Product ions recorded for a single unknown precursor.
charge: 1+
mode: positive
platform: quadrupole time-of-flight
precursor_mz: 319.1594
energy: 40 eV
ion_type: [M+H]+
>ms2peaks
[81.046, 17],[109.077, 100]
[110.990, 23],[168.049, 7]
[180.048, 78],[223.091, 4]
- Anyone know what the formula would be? C16H22N4OS
- Resolved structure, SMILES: CCn1ccnc1CN1CCCN(C(=O)c2ccsc2)CC1
